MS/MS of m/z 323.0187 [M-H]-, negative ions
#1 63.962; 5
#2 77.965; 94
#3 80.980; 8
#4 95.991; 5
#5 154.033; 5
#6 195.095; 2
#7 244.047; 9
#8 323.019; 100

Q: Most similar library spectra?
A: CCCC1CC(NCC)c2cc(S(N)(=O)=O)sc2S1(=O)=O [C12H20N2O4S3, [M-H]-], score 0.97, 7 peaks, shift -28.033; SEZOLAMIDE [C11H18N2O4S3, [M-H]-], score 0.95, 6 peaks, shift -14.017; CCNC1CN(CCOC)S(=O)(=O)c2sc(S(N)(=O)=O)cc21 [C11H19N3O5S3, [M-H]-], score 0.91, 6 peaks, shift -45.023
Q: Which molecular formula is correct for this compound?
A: C10H16N2O4S3
Q: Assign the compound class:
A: Thiophenes / 2,3,5-trisubstituted thiophenes
Q: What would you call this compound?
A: dorzolamide
Q: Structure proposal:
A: CCNC1CC(C)S(=O)(=O)c2sc(S(N)(=O)=O)cc21
Q: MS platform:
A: Orbitrap ID-X
Q: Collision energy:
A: stepped or merged NCE 20/45/60
